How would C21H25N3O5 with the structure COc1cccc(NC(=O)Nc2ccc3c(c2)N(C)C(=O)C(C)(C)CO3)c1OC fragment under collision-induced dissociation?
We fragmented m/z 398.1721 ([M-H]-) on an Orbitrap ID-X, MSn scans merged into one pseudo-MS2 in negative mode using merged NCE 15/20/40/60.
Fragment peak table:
[
  40.0191; 5
  41.0031; 3
  41.9984; 4
  66.0348; 11
  94.0298; 47
  95.0138; 6
  122.0247; 100
  137.0480; 69
  148.0278; 28
  152.0708; 35
  203.0826; 3
  204.0901; 44
  219.1128; 12
  398.1710; 3
]
